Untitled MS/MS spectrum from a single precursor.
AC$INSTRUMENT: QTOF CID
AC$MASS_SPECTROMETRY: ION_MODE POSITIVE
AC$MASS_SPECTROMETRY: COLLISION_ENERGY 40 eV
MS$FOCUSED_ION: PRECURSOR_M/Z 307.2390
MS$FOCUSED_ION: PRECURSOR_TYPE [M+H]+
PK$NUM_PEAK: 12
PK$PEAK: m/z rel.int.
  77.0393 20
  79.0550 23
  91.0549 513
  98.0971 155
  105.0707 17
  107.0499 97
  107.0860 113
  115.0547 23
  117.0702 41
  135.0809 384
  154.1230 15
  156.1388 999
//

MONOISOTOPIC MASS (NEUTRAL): 306.2307. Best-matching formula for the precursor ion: C18H31N2O2+. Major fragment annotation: 156.1388 C9H18NO+, 135.0809 C9H11O+, 91.0549 C7H7+. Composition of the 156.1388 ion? C9H18NO+. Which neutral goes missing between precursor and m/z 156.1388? C9H13NO. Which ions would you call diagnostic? 91.0549 = benzyl/tropylium. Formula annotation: C18H30N2O2. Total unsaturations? 5. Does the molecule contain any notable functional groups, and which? alcohol, secondary amine, tertiary amine, benzene ring, piperidine. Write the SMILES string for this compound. CCOc1ccccc1CNCC1CCN(CC(C)O)CC1. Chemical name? 1-[4-({[(2-ethoxyphenyl)methyl]amino}methyl)piperidin-1-yl]propan-2-ol.
